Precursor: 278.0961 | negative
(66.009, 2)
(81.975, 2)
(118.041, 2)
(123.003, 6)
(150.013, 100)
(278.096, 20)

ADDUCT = [M-H]-
FORMULA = C13H17N3O2S
FRAGMENTS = 150.013 C6H4N3S-
GROUPS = carboxylic acid; thiophene; pyrimidine
SMILES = C(C)C(CC)(CNc1ncnc2ccsc12)C(=O)O
INSTRUMENT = Bruker timsTOF Pro 2
COLLISION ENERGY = 20/40/60 eV combined
CCS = 165.3
